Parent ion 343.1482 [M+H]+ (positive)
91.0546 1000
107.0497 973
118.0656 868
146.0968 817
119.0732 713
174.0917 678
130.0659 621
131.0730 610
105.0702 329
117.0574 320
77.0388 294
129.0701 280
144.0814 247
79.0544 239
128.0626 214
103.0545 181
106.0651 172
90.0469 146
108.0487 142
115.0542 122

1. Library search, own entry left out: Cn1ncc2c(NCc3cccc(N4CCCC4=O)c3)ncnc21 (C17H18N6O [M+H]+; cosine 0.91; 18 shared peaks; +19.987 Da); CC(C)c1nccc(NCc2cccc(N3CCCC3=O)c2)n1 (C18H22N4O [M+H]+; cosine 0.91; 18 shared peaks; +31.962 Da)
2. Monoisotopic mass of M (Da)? 342.1402
3. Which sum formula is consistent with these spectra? C19H22N2O2S
4. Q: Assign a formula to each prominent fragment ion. 174.0917 C11H12NO+, 146.0968 C10H12N+, 119.0732 C8H9N+, 118.0656 C8H8N+, 91.0546 C7H7+
5. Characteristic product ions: 91.0546 = benzyl/tropylium; 77.0388 = phenyl
6. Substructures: lactam, secondary amine, benzene ring
7. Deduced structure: CS(=O)c1ccc(CNCc2cccc(N3CCCC3=O)c2)cc1
8. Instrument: Bruker timsTOF Pro 2
9. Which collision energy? 60 eV
10. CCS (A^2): 171.9
